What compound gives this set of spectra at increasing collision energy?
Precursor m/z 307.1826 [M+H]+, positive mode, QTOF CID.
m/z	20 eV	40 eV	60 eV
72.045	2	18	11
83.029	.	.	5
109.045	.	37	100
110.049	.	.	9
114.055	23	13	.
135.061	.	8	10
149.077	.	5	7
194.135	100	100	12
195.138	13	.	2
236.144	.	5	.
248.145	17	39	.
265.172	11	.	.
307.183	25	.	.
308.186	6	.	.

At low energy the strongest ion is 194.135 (C12H17FN+), but at high energy 109.045 (C7H6F+) outgrows it.
fragments: 265.172 C15H22FN2O+; 248.145 C15H19FNO+; 194.135 C12H17FN+; 135.061 C9H8F+; 114.055 C5H8NO2+; 109.045 C7H6F+; 72.045 C3H6NO+
formula: C17H23FN2O2
smiles: CC(=O)NCCC(=O)N1CCC(Cc2ccc(F)cc2)CC1
